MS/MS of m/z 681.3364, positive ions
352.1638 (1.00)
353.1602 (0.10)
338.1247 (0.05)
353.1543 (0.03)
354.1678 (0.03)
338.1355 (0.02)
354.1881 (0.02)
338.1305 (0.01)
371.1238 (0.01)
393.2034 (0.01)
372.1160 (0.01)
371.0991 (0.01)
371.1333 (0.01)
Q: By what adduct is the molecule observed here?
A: [2M+Na]+
Q: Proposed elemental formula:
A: C18H23N3O3
Q: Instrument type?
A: Bruker timsTOF Pro 2
Q: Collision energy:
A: 20 eV
Q: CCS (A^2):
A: 263.2
